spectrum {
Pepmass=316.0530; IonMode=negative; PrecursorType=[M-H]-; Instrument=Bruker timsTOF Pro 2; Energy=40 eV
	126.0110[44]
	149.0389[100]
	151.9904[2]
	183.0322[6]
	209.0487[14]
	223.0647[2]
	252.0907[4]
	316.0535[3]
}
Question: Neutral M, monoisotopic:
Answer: 317.0601
Question: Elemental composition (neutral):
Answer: C12H16ClN3O3S
Question: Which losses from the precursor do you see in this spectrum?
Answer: O2S (sulfur dioxide) to 252.0907
Question: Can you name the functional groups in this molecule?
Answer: amide, sulfonamide, benzene ring, aryl chloride
Question: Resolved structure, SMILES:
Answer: CN1CCCN(CC(=O)Nc2cccc(Cl)c2)S1(=O)=O
